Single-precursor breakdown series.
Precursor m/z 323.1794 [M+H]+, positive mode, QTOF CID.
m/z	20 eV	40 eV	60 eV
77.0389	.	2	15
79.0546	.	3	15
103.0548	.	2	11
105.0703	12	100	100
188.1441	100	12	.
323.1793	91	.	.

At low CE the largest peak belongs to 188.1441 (C13H18N+); by high CE, 105.0703 (C8H9+) is largest.
Q: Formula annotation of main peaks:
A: 188.1441 C13H18N+, 105.0703 C8H9+, 103.0548 C8H7+, 79.0546 C6H7+, 77.0389 C6H5+
Q: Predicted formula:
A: C17H26N2O2S
Q: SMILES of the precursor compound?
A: Cc1cccc(CN2CCC(N3CCS(=O)(=O)CC3)CC2)c1
